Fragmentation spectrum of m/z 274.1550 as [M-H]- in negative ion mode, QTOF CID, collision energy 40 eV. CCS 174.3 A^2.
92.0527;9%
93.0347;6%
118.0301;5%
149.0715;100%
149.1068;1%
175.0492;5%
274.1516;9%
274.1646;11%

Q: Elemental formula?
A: C15H21N3O2
Q: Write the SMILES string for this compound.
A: C1CCCN(CC(=O)Nc2cccc(C(=O)NC)c2)C1
Q: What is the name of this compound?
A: N-methyl-3-[2-(piperidin-1-yl)acetamido]benzamide
